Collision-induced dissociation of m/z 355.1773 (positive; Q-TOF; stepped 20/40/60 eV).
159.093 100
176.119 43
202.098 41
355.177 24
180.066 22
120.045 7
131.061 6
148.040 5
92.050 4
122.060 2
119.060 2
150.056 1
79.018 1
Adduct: [M+H]+
Formula: C19H22N4O3
Fragments: 202.098 C11H12N3O+; 176.119 C10H14N3+; 159.093 C10H11N2+
Smiles: COC(=O)c1c(C)[nH]c(C(=O)NCCCc2nc3ccccc3[nH]2)c1C
